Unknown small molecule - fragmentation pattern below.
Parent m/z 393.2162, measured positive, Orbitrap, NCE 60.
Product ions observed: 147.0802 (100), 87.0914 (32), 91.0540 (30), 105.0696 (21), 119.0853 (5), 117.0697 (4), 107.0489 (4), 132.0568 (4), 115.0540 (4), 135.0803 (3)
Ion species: [M+H]+. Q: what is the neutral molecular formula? C24H28N2O3. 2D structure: COc1cccc2c1C(C(=O)N1CCN(C(=O)Cc3ccccc3C)CC1)CC2.
